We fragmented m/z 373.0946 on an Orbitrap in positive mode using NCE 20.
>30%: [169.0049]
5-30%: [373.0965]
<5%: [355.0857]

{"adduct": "[M+H]+", "formula": "C19H17ClN2O4", "smiles": "COc1cccc(-c2cc(CNC(=O)c3cc(Cl)ccc3OC)no2)c1"}
